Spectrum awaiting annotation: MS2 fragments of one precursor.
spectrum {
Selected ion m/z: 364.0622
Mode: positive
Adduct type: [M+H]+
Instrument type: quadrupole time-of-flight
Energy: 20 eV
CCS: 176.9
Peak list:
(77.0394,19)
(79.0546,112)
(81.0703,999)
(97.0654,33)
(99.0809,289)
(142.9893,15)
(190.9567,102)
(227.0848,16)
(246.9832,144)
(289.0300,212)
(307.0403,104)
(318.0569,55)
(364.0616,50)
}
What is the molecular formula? C14H18ClNO6S. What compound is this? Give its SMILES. O=C(O)CNS(=O)(=O)c1cc(Cl)ccc1OCC1CCCCO1.
